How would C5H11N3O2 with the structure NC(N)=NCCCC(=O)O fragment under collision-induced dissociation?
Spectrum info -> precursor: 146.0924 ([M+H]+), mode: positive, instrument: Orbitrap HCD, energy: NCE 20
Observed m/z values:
• 60.0554/25 CH6N3+
• 72.0805/11 C4H10N+
• 86.0598/56 C4H8NO+
• 87.0438/81 C4H7O2+
• 104.0704/21
• 111.0551/10 C5H7N2O+
• 128.0817/14 C5H10N3O+
• 146.0923/100 C5H12N3O2+
